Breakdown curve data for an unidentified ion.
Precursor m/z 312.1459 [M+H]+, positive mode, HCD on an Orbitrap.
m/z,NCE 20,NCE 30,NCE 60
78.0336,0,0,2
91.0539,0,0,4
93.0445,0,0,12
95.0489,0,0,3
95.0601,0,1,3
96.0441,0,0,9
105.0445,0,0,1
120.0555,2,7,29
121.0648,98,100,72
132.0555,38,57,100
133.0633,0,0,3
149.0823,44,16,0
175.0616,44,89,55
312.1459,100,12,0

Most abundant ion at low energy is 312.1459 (C16H18N5O2+); at high energy it is 132.0555 (C7H6N3+).
FRAGMENTS: 175.0616 C8H7N4O+; 149.0823 C7H9N4+; 132.0555 C7H6N3+; 121.0648 C8H9O+; 120.0555 C6H6N3+
FORMULA: C16H17N5O2
SMILES: COc1ccc(CNC(=O)NCc2nnc3ccccn23)cc1
